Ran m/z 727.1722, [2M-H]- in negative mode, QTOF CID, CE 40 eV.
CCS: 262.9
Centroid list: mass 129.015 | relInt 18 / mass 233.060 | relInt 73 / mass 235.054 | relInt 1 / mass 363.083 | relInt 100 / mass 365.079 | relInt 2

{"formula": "C14H18F2N2O5S", "precursor_ion": "C28H35F4N4O10S2-", "smiles": "O=C(O)C1CCN(S(=O)(=O)NCCOc2ccc(F)cc2F)CC1"}
